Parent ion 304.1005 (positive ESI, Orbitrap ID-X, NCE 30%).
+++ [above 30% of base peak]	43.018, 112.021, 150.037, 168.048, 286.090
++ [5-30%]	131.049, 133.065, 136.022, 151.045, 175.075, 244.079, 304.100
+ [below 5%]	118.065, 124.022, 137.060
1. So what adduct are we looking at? [M+H]+
2. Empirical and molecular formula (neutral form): C16H17NO3S
3. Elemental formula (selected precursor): C16H18NO3S+
4. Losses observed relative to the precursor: H2O (water) to 286.090
5. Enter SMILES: CC(=O)c1ccc(OCC(O)CSc2ccccn2)cc1
